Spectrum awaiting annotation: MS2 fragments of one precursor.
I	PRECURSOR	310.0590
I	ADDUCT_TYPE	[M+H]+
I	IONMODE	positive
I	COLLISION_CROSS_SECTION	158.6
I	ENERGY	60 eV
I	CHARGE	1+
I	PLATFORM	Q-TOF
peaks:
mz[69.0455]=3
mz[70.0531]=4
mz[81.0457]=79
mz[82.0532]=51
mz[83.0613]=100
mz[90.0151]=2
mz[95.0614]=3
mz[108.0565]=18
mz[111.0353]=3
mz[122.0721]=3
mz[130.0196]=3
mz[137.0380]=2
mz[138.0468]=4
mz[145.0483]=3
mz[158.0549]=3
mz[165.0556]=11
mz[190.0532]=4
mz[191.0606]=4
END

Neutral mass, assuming [M+H]+: 310.0590 - 1.0073 = 309.0517 Da.
Formula: C9H10F3N5O2S, +3.2 ppm, RDBE 6 (one of 67 candidates at 10 ppm).
Subformula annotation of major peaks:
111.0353 C5H4FN2+, loss of C4H7F2N3O2S
83.0613 C4H7N2+, loss of C5H4F3N3O2S
82.0532 C4H6N2+, loss of C5H5F3N3O2S
69.0455 C3H5N2+, loss of C6H6F3N3O2S
Our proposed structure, Cn1cnc(S(=O)(=O)Nc2cn(C)nc2C(F)(F)F)c1, matches the formula C9H10F3N5O2S.
